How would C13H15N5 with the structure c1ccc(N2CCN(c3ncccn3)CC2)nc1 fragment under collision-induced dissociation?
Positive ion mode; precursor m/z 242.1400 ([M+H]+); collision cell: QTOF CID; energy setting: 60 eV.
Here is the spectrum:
78.0346:100 [C5H4N+] | 79.0314:37 [C4H3N2+] | 80.0502:28 [C5H6N+]
94.0659:14 | 95.0613:28 [C5H7N2+] | 96.0569:25 [C4H6N3+]
121.0768:32 [C7H9N2+] | 122.0727:31 [C6H8N3+]
